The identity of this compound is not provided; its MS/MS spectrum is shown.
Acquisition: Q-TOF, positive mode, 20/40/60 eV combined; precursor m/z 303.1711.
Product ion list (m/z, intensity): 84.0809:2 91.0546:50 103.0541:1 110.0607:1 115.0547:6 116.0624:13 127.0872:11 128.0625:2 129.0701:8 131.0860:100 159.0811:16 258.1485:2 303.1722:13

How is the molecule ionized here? [M+H]+
Elemental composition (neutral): C17H22N2O3
Which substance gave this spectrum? 3-hydroxy-1-[1-(2-methylphenyl)cyclopropanecarbonyl]piperidine-3-carboxamide
Structure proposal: Cc1ccccc1C1(C(=O)N2CCCC(O)(C(N)=O)C2)CC1
